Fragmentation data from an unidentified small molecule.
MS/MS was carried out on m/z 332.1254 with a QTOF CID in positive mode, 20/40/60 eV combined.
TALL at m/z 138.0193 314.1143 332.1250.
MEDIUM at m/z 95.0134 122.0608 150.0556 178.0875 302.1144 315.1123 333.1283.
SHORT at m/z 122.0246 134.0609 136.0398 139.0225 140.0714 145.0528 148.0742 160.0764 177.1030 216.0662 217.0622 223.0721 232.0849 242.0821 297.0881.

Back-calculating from [M+H]+, 332.1254 - 1.0073 yields a neutral mass of 331.1181 Da.
The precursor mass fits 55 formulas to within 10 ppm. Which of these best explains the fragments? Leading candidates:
C16H17N3O5 +3.9 ppm, 86%
C14H19F2N3O2S +4.6 ppm, 86%
C11H18ClN7O3 +6.5 ppm, 82%
C10H18N7O4P +7.1 ppm, 87%
Result: C16H17N3O5 (+3.9 ppm, RDBE 10). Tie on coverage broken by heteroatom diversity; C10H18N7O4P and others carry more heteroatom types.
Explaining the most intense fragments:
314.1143 C16H16N3O4+, loss of water (H2O)
302.1144 C15H16N3O4+, loss of formaldehyde (CH2O)
178.0875 C10H12NO2+, loss of C6H6N2O3
138.0193 C6H4NO3+, loss of C10H14N2O2
95.0134 C5H3O2+, loss of C11H15N3O3
Substructures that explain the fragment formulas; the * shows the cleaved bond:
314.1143 *CCC(NC(=O)c1ccc(C(N)=O)o1)C(*)c1ccc(OC)nc1
302.1144 *c1ccc(C2OCCC2NC(=O)c2ccc(C(N)=O)o2)cn1
178.0875 *C1CCOC1c1ccc(OC)nc1
138.0193 *C(=O)c1ccc(C(N)=O)o1
The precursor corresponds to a C16H17N3O5 species with structure COc1ccc(C2OCCC2NC(=O)c2ccc(C(N)=O)o2)cn1.
